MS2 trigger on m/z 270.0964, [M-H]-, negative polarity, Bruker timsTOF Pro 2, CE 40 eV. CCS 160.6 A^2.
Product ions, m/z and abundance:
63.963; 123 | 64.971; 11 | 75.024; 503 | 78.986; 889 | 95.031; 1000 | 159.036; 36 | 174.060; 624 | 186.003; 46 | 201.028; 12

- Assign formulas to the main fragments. 174.060 C7H12NO2S-, 95.031 C6H4F-, 78.986 CH3O2S-
- Can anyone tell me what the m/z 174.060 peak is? C7H12NO2S-
- What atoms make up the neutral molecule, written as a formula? C13H18FNO2S
- Rings/DBs: 5
- SMILES: CS(=O)(=O)NC(c1ccccc1F)C1CCCC1
